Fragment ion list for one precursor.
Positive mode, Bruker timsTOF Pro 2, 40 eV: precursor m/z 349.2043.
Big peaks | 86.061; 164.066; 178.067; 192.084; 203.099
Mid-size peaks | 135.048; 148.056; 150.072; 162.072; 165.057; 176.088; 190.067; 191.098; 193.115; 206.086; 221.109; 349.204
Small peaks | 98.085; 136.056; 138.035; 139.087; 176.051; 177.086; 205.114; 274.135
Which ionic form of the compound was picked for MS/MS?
[M+H]+
neutral_monoisotopic_mass:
348.1962
State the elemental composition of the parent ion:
C18H26FN4O2+
Top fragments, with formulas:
203.099 C12H12FN2+; 178.067 C10H9FNO+; 86.061 C4H8NO+
Which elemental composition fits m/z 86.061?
C4H8NO+
Which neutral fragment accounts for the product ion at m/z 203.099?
C6H14N2O2
What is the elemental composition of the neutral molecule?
C18H25FN4O2
Q: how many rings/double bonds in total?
8
What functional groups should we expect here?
amide, lactam, tertiary amine, aniline nitrogen, benzene ring, piperazine, aryl fluoride
Connectivity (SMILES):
CN1CCN(c2ccc(F)cc2C(=O)NCCC2CCC(=O)N2)CC1
